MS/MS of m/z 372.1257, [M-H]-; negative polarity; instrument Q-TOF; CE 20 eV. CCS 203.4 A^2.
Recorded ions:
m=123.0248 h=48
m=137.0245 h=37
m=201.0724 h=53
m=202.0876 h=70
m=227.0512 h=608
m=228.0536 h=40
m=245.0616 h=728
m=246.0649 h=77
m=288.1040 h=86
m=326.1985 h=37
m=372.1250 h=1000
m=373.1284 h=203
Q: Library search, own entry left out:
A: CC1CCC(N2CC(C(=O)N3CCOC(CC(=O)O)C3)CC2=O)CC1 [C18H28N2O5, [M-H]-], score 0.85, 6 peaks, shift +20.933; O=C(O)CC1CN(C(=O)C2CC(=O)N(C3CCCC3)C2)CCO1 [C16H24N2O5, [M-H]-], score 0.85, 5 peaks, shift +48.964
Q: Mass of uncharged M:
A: 373.1326
Q: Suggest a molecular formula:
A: C20H20FNO5
Q: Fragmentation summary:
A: 288.1040 C16H15FNO3-; 227.0512 C14H8FO2-; 202.0876 C12H12NO2-; 201.0724 C13H10FO-; 123.0248 C7H4FO-
Q: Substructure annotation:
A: carboxylic acid; amide; benzene ring; morpholine; aryl fluoride
Q: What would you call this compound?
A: 2-(4-{2-[(4-fluorophenyl)methoxy]benzoyl}morpholin-2-yl)acetic acid
Q: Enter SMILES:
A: O=C(O)CC1CN(C(=O)c2ccccc2OCc2ccc(F)cc2)CCO1
